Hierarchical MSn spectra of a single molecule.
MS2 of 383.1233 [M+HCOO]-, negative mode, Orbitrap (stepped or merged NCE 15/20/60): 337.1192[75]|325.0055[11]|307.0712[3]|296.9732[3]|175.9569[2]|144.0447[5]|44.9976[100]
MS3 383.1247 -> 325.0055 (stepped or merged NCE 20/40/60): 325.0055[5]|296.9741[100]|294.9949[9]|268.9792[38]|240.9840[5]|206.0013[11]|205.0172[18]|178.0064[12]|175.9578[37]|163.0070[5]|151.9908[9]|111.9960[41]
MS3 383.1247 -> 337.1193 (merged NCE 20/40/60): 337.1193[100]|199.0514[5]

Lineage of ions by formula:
C20H19N2O6- -(CH2O2)-> C19H17N2O4-
FORMULA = C19H18N2O4
SMILES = COc1cc(OC)cc(C(=O)NCc2ccc(-c3ccoc3)nc2)c1
